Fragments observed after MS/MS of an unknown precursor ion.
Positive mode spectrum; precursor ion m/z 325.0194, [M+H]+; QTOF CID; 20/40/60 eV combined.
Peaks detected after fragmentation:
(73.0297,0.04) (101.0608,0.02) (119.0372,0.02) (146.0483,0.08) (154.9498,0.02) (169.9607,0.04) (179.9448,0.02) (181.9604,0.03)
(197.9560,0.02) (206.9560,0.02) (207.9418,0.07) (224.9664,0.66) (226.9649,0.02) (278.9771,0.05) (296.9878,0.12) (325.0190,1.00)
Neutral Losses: C2H4 (ethylene) to 296.9878
Formula: C13H13BrN2O3
Smiles: CCOC(=O)CCn1cnc2cc(Br)ccc2c1=O
Name: ethyl 3-(7-bromo-4-oxo-3,4-dihydroquinazolin-3-yl)propanoate
